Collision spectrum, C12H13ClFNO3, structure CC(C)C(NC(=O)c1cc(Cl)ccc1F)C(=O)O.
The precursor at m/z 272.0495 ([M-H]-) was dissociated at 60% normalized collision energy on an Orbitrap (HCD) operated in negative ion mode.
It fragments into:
176.0511:7[C10H7FNO-] 164.9980:29 157.0529:9 151.9901:11[C7H3ClNO-] 128.9907:100[C6H3ClF-] 126.9951:4 120.0450:6[C7H6NO-] 97.0114:6 93.0141:37[C6H2F-] 75.0235:19[C6H3-] 41.9981:39[CNO-]
